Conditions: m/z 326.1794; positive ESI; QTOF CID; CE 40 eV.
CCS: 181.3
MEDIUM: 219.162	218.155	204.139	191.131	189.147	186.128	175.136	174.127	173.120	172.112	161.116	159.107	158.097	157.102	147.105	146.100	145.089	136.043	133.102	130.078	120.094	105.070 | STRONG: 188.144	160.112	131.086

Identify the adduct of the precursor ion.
[M+H]+
Which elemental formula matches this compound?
C17H27NO3S
Output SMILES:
Cc1ccc(C2CN(CCS(=O)(=O)C(C)C)CCO2)c(C)c1
Title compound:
2-(2,4-dimethylphenyl)-4-[2-(propane-2-sulfonyl)ethyl]morpholine
